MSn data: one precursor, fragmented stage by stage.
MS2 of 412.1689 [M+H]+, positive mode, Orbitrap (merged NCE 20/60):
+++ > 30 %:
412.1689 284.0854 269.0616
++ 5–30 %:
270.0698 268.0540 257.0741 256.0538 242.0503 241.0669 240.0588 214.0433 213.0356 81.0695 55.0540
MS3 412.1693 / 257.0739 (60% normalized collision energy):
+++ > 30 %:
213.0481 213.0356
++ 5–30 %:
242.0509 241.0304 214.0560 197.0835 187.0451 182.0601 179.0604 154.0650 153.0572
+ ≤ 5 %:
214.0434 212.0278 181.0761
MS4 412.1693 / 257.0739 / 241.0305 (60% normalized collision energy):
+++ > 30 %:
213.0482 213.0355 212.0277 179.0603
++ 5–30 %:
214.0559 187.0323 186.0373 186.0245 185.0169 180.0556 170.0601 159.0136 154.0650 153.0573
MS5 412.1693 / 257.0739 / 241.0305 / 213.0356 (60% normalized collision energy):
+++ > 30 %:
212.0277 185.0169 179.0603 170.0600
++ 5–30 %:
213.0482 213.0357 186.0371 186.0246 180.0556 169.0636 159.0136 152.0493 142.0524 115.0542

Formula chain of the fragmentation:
C22H26N3O3S+, minus C8H13NO2 gives C14H13N2OS+
Which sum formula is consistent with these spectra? C22H25N3O3S. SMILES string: COc1ccc(-c2csc3ncnc(N4CCOCC5(CCOCC5)C4)c23)cc1.
